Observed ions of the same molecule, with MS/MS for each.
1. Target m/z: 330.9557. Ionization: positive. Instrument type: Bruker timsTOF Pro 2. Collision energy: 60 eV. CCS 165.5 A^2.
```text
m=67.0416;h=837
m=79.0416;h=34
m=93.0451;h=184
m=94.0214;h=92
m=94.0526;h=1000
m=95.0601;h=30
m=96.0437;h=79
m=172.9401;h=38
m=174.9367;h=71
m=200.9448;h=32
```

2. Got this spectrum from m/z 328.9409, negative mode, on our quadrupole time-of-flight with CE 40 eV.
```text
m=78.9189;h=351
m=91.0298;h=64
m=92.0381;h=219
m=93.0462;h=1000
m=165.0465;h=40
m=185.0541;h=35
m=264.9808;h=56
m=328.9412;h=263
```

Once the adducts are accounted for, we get 329.9484 from 330.9557 as [M+H]+; 329.9482 from 328.9409 as [M-H]-.
{"formula": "C11H8BrFN2O2S", "fragments": "from the [M+H]+ precursor, 172.9401 C6H3BrF+, 94.0526 C5H6N2+, 94.0214 C6H3F+, 93.0451 C5H5N2+, 79.0416 C5H5N+", "smiles": "O=S(=O)(Nc1ccncc1)c1ccc(F)c(Br)c1"}
